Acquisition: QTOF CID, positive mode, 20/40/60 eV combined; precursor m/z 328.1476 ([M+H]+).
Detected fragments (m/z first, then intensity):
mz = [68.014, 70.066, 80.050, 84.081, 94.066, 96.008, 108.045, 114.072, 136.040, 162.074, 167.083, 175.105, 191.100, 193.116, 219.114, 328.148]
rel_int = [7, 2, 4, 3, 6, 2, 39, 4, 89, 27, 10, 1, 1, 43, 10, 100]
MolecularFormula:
C15H19F2N3O3
SMILES:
CN(C(=O)c1conc1C1CC1)C1CC(NC(=O)C(C)(F)F)C1
